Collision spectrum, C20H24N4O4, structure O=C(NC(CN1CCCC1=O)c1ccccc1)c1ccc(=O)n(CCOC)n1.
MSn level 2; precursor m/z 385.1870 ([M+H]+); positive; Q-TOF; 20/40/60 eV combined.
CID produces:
188.1076;1.00 385.1876;0.08 120.0815;0.06 170.0971;0.06 160.1128;0.05 91.0553;0.03 105.0709;0.02 132.0824;0.02 353.1619;0.02
CCS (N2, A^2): 192.0
